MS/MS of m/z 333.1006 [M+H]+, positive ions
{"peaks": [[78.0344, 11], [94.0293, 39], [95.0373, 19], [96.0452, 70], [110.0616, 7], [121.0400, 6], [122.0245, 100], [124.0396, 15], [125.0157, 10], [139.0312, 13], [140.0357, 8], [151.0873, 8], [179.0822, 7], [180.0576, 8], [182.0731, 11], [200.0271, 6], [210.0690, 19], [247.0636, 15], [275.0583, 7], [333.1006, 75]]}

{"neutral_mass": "332.0928", "candidate_formulas": "C12H14F2N4O5 (+0.3 ppm), C17H17ClN2O3 (+1.7 ppm), C11H18F2O9 (+4.3 ppm), C12H19F3O5S (+8.4 ppm), C21H17O2P (-9.9 ppm); 83 CHNOPSFCl formulas within 10 ppm", "formula": "C17H17ClN2O3", "fragments": "122.0245 C6H4NO2+; 96.0452 C5H6NO+; 94.0293 C5H4NO+", "diagnostic_ions": "125.0157 = chlorobenzyl", "rdbe": "10", "smiles": "CC1COC(c2ccccc2Cl)CN1C(=O)c1cc[nH]c(=O)c1", "instrument": "Bruker timsTOF Pro 2", "collision_energy": "40 eV", "ccs": "169.8"}
